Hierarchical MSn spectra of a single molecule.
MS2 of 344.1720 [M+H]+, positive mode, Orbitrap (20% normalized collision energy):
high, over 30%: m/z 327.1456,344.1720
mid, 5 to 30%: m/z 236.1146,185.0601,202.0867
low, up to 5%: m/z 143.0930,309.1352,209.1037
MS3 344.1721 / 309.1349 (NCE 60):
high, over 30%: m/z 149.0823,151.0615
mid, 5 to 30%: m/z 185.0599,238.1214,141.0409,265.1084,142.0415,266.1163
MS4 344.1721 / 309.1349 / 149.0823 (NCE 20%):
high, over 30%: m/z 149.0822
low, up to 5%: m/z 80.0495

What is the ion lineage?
C17H22N5O3+, minus H5NO gives C17H17N4O2+, minus C10H8O2 gives C7H9N4+
1. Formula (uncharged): C17H21N5O3
2. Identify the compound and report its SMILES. COc1ccc(C2C(C(N)=O)=C(C)Nc3nc(CCCO)nn32)cc1
